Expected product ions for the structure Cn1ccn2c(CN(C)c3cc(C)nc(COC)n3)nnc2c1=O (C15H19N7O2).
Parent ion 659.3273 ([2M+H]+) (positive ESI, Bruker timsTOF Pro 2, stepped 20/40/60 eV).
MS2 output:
330.168 100
180.114 22
163.064 5
Collision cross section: 296.2
